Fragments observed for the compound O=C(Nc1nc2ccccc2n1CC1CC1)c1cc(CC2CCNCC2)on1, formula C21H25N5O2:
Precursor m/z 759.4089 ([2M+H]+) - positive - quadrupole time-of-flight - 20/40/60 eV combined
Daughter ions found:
160.0496 Th / 3
167.1202 Th / 4
214.1082 Th / 5
380.2090 Th / 100
